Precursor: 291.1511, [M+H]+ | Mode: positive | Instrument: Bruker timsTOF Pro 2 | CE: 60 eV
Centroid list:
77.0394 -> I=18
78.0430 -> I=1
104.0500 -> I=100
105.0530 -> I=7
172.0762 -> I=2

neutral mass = 290.1431
precursor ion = C16H20FN2O2+
formula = C16H19FN2O2
rdbe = 8
groups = alcohol, tertiary amine, benzene ring, pyrrolidine
name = [(2S,4S)-4-fluoro-1-[(5-methyl-2-phenyl-1,3-oxazol-4-yl)methyl]pyrrolidin-2-yl]methanol
smiles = Cc1oc(-c2ccccc2)nc1CN1CC(F)CC1CO
